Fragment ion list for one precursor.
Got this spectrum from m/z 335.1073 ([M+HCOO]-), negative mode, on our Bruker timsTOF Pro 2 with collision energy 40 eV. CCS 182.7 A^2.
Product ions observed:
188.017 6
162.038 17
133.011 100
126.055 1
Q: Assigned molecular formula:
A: C15H18N2O2S
Q: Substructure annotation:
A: alcohol, urea, benzene ring, thiophene
Q: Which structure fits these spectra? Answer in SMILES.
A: O=C(NCc1cc2ccccc2s1)NC1(CCO)CC1
